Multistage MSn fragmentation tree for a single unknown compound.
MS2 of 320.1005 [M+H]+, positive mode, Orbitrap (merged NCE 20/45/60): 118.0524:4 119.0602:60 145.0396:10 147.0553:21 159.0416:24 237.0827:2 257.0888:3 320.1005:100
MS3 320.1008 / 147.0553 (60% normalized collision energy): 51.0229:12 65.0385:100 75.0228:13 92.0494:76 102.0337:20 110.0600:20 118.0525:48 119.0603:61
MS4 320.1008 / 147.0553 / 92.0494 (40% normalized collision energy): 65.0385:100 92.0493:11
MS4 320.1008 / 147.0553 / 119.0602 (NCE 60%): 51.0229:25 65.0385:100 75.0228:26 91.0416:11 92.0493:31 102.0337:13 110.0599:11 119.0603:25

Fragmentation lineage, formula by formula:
C16H13F3N3O+, minus C8H6F3N gives C8H7N2O+, minus C2HNO gives C6H6N+
C16H13F3N3O+, minus C8H6F3N gives C8H7N2O+, minus CO gives C7H7N2+
1. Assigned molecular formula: C16H12F3N3O
2. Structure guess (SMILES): O=C(NCc1cccc(C(F)(F)F)c1)c1c[nH]c2ncccc12
3. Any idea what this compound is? N-{[3-(TRIFLUOROMETHYL)PHENYL]METHYL}-1H-PYRROLO[2,3-B]PYRIDINE-3-CARBOXAMIDE
